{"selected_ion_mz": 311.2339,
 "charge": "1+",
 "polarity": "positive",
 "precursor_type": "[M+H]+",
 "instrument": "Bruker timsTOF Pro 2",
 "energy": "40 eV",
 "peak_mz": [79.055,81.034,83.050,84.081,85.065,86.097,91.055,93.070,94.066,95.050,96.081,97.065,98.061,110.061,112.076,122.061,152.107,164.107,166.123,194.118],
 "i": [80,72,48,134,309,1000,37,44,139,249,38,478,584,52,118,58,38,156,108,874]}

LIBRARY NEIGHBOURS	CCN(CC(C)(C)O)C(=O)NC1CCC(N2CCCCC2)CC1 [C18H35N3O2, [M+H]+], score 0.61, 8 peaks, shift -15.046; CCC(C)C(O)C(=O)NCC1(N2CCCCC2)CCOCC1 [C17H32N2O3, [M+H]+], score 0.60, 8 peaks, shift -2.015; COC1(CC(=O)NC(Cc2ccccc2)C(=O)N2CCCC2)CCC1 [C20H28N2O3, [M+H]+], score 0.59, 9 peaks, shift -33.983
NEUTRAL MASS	310.2256
FORMULA	C17H30N2O3
FRAGMENTS	194.118 C11H16NO2+; 164.107 C10H14NO+; 98.061 C5H8NO+; 97.065 C6H9O+; 95.050 C6H7O+; 94.066 C6H8N+; 86.097 C5H12N+; 85.065 C5H9O+
DIAGNOSTIC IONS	84.081 = tetrahydropyridinium (piperidine type)
RDBE	4
SMILES	C(OC)(C(=O)NCC1(N2CCCCC2)CCOCC1)C1CC1
NAME	2-cyclopropyl-2-methoxy-N-{[4-(piperidin-1-yl)oxan-4-yl]methyl}acetamide
